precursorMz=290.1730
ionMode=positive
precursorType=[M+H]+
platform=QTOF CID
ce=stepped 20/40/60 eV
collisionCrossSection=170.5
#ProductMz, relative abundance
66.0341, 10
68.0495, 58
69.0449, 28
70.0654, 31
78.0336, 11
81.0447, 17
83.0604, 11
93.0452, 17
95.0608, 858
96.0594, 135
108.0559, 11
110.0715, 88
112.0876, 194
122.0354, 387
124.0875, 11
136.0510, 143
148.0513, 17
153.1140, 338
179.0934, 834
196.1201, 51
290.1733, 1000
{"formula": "C13H19N7O", "smiles": "CN1CCn2nc(NC(=O)NCCc3cn[nH]c3)cc2C1"}
